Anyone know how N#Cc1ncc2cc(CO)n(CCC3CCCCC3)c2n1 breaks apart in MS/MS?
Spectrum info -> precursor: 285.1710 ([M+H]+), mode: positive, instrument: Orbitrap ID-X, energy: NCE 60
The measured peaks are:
41.0386(7)[C3H5+] 55.0541(24)[C4H7+] 69.0697(54)[C5H9+] 83.0853(2)[C6H11+] 141.0698(9) 157.0508(100)[C8H5N4+] 175.0615(63)[C8H7N4O+]
